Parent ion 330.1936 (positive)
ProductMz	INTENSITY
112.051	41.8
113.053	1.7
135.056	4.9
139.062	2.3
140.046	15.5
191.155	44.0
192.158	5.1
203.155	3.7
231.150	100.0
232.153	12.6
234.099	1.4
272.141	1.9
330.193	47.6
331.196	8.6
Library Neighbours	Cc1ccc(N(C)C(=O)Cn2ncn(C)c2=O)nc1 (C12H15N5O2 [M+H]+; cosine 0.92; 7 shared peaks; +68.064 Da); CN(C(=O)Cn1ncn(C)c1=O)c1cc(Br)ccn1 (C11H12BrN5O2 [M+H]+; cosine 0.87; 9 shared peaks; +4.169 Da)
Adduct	[M+H]+
Neutral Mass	329.1852
Candidate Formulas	C17H23N5O2 (+3.5 ppm), C17H31NOS2 (+4.9 ppm), C12H24ClN9 (+6.1 ppm), C14H24F5N3 (-8.2 ppm); 24 CHNOPSFCl formulas within 10 ppm
Formula	C17H23N5O2
Fragments	231.150 C14H19N2O+; 191.155 C12H19N2+; 112.051 C4H6N3O+
Groups	amide; pyridine
Smiles	O=c1n(C)cnn1CC(=O)N(CC1CCCCC1)c1ccccn1
Instrument	Bruker timsTOF Pro 2
Collision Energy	20 eV
